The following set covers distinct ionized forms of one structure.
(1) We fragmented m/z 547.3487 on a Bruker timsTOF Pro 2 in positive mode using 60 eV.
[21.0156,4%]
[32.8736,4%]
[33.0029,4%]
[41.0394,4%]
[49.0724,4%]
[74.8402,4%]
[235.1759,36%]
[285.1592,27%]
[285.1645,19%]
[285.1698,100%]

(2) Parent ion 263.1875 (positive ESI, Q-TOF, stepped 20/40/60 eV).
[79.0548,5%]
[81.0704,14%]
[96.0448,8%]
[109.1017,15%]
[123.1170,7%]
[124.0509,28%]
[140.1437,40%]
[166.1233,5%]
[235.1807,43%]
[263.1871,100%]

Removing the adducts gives 262.1797 from 547.3487 as [2M+Na]+; 262.1802 from 263.1875 as [M+H]+.
Suggest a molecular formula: C14H22N4O. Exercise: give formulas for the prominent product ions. from the [2M+Na]+ precursor, 285.1698 C14H22N4NaO+, 41.0394 C3H5+. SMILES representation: CC1(C)CN(C(=O)CCc2c[nH]nn2)C2CCCC21.
